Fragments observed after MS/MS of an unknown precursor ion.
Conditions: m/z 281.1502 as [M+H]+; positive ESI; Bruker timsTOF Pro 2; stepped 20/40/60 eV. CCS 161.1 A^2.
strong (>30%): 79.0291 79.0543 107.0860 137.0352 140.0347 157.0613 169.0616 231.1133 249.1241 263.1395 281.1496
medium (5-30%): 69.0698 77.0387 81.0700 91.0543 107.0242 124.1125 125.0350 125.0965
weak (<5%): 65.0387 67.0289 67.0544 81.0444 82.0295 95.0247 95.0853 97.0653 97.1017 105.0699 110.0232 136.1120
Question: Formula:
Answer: C14H20N2O4
Question: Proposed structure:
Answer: COCc1nocc1C(=O)N1CCC(O)C12CCCC2
